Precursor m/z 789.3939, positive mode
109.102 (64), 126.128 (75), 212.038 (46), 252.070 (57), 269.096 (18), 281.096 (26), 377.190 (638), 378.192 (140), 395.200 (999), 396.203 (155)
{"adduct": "[2M+H]+", "formula": "C20H30N2O4S", "name": "3-[4-(cyclopropylsulfamoyl)phenyl]-N-{[1-(hydroxymethyl)cyclohexyl]methyl}propanamide", "smiles": "O=C(CCc1ccc(S(=O)(=O)NC2CC2)cc1)NCC1(CO)CCCCC1", "instrument": "Bruker timsTOF Pro 2", "collision_energy": "20/40/60 eV combined", "ccs": "269.6"}
